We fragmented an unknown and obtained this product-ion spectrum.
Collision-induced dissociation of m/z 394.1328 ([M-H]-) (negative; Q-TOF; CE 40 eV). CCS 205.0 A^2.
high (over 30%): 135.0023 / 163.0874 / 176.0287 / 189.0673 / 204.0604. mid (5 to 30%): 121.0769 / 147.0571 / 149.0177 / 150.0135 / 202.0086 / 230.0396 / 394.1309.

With [M-H]- as the ion type, we get M = 394.1328 + 1.0073 = 395.1401.
Taking C20H21N5O2S from the 126 candidates at 10 ppm (-3.8 ppm error, RDBE 13).
Reading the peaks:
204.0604 C10H10N3S-, loss of C10H10N2O2
189.0673 C10H9N2O2-, loss of C10H11N3S
176.0287 C8H6N3S-, loss of C12H14N2O2
163.0874 C9H11N2O-, loss of C11H9N3OS
150.0135 C6H4N3S-, loss of C14H16N2O2
149.0177 C7H5N2S-, loss of C13H15N3O2
147.0571 C8H7N2O-, loss of C12H13N3OS
135.0023 C6H3N2S-, loss of C14H17N3O2
121.0769 C7H9N2-, loss of C13H11N3O2S
Annotated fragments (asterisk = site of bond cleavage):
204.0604 *C1CCCN1c1ncnc2sccc12
189.0673 *C(=O)Nc1cc(NC(C)=O)ccc1C
176.0287 *CCN(*)c1ncnc2sccc12
163.0874 *Nc1cc(NC(C)=O)ccc1C
Identified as CC(=O)Nc1ccc(C)c(NC(=O)C2CCCN2c2ncnc3sccc23)c1 (molecular formula C20H21N5O2S).
